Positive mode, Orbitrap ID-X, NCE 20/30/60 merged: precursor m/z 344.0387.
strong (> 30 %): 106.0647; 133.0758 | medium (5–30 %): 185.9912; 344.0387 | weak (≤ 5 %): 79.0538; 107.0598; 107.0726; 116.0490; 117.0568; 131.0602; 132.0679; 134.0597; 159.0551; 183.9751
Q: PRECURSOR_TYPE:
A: [M+H]+
Q: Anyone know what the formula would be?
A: C16H14BrN3O
Q: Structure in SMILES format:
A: c1ccc2c(NC(=O)Nc3ccc(Br)cc3C)c[nH]c2c1
